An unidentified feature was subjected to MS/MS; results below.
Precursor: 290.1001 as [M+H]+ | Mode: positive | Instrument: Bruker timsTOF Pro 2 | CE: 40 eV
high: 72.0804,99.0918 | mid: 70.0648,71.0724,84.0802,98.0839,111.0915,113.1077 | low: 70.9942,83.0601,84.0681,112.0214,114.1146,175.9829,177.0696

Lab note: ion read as [M+H]+, so M = 290.1001 - 1.0073 = 289.0928 Da.
Accurate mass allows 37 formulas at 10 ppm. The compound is C11H19N3O2S2 (+3.3 ppm, 4 rings plus double bonds).
Annotated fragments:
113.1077 C6H13N2+, loss of C5H7NO2S2
99.0918 C5H11N2+, loss of C6H9NO2S2
98.0839 C5H10N2+, loss of C6H10NO2S2
84.0802 C5H10N+, loss of C6H10N2O2S2
72.0804 C4H10N+, loss of C7H10N2O2S2
71.0724 C4H9N+, loss of C7H11N2O2S2
70.0648 C4H8N+, loss of C7H12N2O2S2
The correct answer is 1-[(2,4-dimethyl-1,3-thiazol-5-yl)sulfonyl]-4-ethylpiperazine, C11H19N3O2S2, SMILES CCN1CCN(S(=O)(=O)c2sc(C)nc2C)CC1.
